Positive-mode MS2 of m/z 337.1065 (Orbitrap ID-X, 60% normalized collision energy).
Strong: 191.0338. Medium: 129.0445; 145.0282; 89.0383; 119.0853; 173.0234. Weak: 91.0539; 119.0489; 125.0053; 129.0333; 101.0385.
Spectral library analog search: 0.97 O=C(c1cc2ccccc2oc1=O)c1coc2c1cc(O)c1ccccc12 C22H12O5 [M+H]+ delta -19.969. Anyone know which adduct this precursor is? [M+H]+. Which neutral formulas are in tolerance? C10H22F2N2O4S2 (+0.9 ppm), C20H16O5 (-1.6 ppm), C11H18FN4O5P (-2.0 ppm), C11H15F3N6OS (+3.6 ppm), C14H21ClO7 (+4.9 ppm); 45 CHNOPSFCl formulas within 5 ppm. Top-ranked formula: C20H16O5. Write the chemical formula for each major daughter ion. 191.0338 C10H7O4+, 173.0234 C10H5O3+, 145.0282 C9H5O2+, 119.0853 C9H11+, 89.0383 C7H5+. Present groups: ester; ketone; benzene ring. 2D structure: Cc1ccc(C(=O)COC(=O)c2cc3ccccc3oc2=O)cc1C.
